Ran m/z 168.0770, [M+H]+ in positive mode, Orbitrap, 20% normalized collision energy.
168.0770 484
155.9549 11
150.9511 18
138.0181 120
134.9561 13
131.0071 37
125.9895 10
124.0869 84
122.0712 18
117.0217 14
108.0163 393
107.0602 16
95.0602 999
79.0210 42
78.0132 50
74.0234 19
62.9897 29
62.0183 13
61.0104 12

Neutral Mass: 167.0695
Candidate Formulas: C7H9N3O2 (+1.5 ppm)
Formula: C7H9N3O2
Fragments: 124.0869 C6H10N3+, 95.0602 C5H7N2+
Neutral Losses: CO2 (carbon dioxide) to 124.0869
Class: Carboxylic acids and derivatives / Amino acids, peptides, and analogues
Smiles: O=C(O)C1Cc2nc[nH]c2CN1
Name: Spinacine
